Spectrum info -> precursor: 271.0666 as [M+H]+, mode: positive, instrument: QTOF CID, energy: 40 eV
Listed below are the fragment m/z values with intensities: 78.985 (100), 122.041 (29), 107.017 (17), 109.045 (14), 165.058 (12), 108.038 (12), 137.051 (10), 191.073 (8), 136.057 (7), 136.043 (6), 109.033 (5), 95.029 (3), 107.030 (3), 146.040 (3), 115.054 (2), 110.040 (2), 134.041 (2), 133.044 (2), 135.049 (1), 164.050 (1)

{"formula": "C10H11FN4O2S", "smiles": "CS(=O)(=O)CCn1nnc(-c2cccc(F)c2)n1"}
